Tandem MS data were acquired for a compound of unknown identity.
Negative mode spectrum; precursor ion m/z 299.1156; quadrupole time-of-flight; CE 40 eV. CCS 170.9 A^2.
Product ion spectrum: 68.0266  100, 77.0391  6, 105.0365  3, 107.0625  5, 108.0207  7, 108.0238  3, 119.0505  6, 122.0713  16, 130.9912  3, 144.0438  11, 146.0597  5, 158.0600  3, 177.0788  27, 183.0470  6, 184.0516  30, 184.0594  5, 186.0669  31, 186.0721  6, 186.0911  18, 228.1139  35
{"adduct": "[M-H]-", "formula": "C15H16N4O3", "smiles": "O=C(O)c1cccc(C(=O)N2CCCC2Cn2cncn2)c1", "name": "3-{2-[(1H-1,2,4-triazol-1-yl)methyl]pyrrolidine-1-carbonyl}benzoic acid"}
